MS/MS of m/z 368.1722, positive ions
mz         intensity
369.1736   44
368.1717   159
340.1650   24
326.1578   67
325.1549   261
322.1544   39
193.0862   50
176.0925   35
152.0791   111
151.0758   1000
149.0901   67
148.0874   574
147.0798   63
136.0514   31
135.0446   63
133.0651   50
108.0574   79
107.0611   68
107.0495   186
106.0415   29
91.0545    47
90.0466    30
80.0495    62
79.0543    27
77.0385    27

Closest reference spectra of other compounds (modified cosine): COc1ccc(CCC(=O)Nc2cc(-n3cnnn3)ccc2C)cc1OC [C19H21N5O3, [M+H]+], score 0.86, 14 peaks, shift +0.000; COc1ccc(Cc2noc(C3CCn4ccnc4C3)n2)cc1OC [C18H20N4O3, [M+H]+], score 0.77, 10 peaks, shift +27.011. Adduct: [M+H]+. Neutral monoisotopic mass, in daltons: 367.1644. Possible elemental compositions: C13H26ClF4N3O2 (-0.1 ppm), C12H26F4N3O3P (+0.4 ppm), C19H21N5O3 (+1.3 ppm); 58 CHNOPSFCl formulas within 10 ppm. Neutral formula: C19H21N5O3. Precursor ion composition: C19H22N5O3+. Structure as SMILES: COc1ccc(CCC(=O)Nc2cccc(-n3nnnc3C)c2)cc1OC. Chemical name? 3-(3,4-dimethoxyphenyl)-N-[3-(5-methyl-1H-1,2,3,4-tetrazol-1-yl)phenyl]propanamide. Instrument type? Bruker timsTOF Pro 2. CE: stepped 20/40/60 eV. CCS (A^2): 177.7.
